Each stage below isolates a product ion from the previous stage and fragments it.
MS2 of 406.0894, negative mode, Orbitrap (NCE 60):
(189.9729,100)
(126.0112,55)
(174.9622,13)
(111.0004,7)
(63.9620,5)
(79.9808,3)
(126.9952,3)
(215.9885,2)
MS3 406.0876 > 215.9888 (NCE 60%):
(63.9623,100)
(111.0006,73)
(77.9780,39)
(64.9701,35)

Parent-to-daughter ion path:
C20H21ClNO4S- -(C12H14O2)-> C8H7ClNO2S-
{"adduct": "[M-H]-", "formula": "C20H22ClNO4S", "name": "terutroban", "smiles": "Cc1ccc2c(c1CCC(=O)O)CCC(NS(=O)(=O)c1ccc(Cl)cc1)C2"}
